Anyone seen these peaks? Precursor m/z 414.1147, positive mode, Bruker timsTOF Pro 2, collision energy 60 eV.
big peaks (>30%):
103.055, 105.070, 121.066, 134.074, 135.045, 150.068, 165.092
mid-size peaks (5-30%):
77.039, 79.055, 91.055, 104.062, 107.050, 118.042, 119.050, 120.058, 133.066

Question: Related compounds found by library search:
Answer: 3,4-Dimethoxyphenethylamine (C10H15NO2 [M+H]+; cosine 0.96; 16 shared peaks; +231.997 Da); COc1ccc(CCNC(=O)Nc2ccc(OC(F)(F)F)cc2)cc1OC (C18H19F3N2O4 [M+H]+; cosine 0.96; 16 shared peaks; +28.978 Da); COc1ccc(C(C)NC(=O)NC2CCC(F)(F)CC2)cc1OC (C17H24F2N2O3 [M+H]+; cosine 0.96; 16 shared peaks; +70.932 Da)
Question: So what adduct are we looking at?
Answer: [M+H]+
Question: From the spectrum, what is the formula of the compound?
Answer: C19H24ClNO5S
Question: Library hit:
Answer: 5-chloro-N-[2-(3,4-dimethoxyphenyl)ethyl]-2-ethoxy-4-methylbenzene-1-sulfonamide
Question: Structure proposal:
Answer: CCOc1cc(C)c(Cl)cc1S(=O)(=O)NCCc1ccc(OC)c(OC)c1
